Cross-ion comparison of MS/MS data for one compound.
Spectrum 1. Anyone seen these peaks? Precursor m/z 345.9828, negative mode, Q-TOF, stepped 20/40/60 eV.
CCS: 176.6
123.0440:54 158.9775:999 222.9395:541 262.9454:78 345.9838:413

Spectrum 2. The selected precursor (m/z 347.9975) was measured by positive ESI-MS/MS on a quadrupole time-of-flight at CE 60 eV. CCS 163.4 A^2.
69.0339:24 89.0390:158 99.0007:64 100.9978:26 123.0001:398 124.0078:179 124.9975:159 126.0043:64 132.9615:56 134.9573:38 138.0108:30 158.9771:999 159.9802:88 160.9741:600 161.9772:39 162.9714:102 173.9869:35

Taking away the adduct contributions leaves 346.9901 from 345.9828 as [M-H]-, 346.9902 from 347.9975 as [M+H]+.
Assigned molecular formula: C12H11Cl2N3O3S
Fragment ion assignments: from the [M-H]- precursor, 222.9395 C7H5Cl2O2S-, 158.9775 C7H5Cl2-
Report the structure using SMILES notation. O=S(=O)(Cc1ccc(Cl)c(Cl)c1)Nc1noc(C2CC2)n1
